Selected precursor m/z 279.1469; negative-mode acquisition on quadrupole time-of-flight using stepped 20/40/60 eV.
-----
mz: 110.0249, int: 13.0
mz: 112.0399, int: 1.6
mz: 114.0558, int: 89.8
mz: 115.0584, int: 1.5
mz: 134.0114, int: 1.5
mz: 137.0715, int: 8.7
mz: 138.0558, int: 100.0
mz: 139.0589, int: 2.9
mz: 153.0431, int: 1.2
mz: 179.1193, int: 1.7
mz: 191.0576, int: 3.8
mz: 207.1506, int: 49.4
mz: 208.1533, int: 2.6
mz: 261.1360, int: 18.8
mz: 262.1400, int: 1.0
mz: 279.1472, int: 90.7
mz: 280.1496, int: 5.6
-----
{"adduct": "[M-H]-", "candidate_formulas": "C13H20N4O3 (+2.3 ppm), C12H25ClN2O3 (-4.3 ppm), C8H21ClN8O (+5.3 ppm), C13H20F4N2 (-7.4 ppm), C10H24N4O3S (-9.8 ppm); 12 CHNOPSFCl formulas within 10 ppm", "formula": "C13H20N4O3", "neutral_losses": "H2O (water) to 261.1360", "smiles": "CC(C)CCn1cc(C(=O)N2CCCC2C(=O)O)nn1", "name": "(2R)-1-[1-(3-methylbutyl)-1H-1,2,3-triazole-4-carbonyl]pyrrolidine-2-carboxylic acid"}
